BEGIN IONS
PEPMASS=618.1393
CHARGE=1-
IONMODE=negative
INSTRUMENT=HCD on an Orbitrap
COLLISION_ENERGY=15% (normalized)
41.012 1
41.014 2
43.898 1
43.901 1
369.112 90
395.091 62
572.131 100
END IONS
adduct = [M+HCOO]-
fragments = 572.131 C25H21F3N7O4S-
formula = C25H22F3N7O4S
smiles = CN(c1ccc(NC(=O)Nc2ccc(OC(F)(F)F)cc2)cc1)c1ccnc(Nc2cccc(S(N)(=O)=O)c2)n1
